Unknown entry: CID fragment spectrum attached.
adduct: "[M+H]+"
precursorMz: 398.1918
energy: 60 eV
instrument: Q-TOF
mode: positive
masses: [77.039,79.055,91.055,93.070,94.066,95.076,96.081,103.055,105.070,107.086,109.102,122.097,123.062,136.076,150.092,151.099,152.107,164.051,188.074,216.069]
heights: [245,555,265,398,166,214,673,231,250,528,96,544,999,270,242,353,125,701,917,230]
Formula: C19H28FN3O3S
Smiles: CN(C)Cc1cc(CNC(=O)N2CCCC3(CCS(=O)(=O)C3)C2)ccc1F
